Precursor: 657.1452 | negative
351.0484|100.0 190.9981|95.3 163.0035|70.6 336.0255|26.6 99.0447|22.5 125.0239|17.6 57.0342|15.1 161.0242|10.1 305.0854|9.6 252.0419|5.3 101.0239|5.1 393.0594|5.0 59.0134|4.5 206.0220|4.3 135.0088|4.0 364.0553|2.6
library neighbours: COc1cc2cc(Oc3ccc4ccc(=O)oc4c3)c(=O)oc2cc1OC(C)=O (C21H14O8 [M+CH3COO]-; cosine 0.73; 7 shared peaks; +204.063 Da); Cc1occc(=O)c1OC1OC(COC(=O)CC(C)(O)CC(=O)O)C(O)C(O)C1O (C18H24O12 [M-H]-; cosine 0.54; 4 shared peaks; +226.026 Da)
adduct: [M-H]-
formula: C31H30O16
diagnostic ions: 59.0134 = acetate or sugar cross-ring ion
class: Phenylpropanoids and polyketides > Coumarins and derivatives > Coumarin glycosides
np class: Shikimates and Phenylpropanoids > Coumarins > Simple coumarins
groups: carboxylic acid, ester, alcohol, methoxy, glycoside, benzene ring
name: HY-N8128
smiles: COc1cc2cc(Oc3ccc4ccc(=O)oc4c3)c(=O)oc2cc1OC1OC(COC(=O)CC(C)(O)CC(=O)O)C(O)C(O)C1O
reported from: Wikstroemia retusa, Wikstroemia canescens, Ruta corsica, among others
instrument: Orbitrap ID-X
collision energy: stepped or merged NCE 20/30/60
